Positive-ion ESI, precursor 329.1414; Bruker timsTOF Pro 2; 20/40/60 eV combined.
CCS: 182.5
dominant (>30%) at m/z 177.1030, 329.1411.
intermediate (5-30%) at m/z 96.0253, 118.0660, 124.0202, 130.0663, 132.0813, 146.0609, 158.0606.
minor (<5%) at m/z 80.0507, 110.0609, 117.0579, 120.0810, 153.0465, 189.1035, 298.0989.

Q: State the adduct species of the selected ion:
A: [M+H]+
Q: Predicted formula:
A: C17H17FN4O2
Q: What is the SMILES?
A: CN1C(=O)CC(CNC(=O)c2ccncc2F)C1c1cccnc1
